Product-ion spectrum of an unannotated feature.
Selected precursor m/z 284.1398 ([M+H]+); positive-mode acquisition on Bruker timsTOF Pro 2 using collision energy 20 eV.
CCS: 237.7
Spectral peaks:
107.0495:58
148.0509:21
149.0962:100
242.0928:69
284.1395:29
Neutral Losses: C3H6 (propene) to 242.0928
Formula: C16H17N3O2
Smiles: CC(C)Oc1cccc(Cn2nc3ccccn3c2=O)c1
